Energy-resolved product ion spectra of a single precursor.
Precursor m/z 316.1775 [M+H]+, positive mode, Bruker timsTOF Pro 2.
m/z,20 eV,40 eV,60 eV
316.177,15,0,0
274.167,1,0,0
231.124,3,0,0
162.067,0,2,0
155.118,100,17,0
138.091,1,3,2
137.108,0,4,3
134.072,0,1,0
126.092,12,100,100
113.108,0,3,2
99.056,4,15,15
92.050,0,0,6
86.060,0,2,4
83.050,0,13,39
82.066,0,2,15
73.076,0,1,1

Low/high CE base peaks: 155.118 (C8H15N2O+) / 126.092 (C7H12NO+).
Can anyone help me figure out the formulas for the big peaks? 155.118 C8H15N2O+, 126.092 C7H12NO+, 99.056 C4H7N2O+, 83.050 C5H7O+, 82.066 C5H8N+
Best-fit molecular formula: C16H21N5O2
Proposed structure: o1nc(-c2cc(C)ccn2)nc1CN1CCNC(=O)CC1(C)C
